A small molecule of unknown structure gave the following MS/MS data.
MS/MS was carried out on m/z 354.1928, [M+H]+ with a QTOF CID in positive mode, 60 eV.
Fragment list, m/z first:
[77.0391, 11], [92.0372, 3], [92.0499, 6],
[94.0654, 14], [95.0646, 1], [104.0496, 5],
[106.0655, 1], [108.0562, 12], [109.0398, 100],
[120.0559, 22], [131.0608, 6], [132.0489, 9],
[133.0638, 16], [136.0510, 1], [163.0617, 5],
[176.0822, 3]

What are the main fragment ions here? 94.0654 C6H8N+; 92.0499 C6H6N+; 77.0391 C6H5+
Neutral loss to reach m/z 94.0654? C13H16N4O2
Diagnostic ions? 77.0391 = phenyl
Chemical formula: C19H23N5O2
What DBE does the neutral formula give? 11
Which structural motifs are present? amide, benzene ring, pyrazole
Write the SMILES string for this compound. CCC(CC)n1nc(C)cc1-c1nc(CC(=O)Nc2ccccc2)no1
Compound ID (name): 2-{5-[3-methyl-1-(pentan-3-yl)-1H-pyrazol-5-yl]-1,2,4-oxadiazol-3-yl}-N-phenylacetamide
